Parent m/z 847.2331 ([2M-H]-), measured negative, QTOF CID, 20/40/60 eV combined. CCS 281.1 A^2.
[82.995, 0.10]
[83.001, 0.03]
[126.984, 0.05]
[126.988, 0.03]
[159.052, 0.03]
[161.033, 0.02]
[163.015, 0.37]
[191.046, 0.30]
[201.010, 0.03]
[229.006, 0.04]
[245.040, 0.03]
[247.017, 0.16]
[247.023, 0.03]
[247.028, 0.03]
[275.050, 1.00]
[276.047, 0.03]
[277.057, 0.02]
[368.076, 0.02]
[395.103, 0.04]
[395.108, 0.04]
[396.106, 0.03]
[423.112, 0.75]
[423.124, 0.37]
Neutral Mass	424.1205
Formula	C21H20N4O4S
Precursor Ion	C42H39N8O8S2-
Fragments	191.046 C9H7N2O3-, 82.995 C4H3S-
Groups	amide; benzene ring; thiophene; alkyne
Smiles	c1ccc(C(=O)Nc2cc3c(cc2NC(=O)CCC2(CCC#C)N=N2)OCCO3)s1
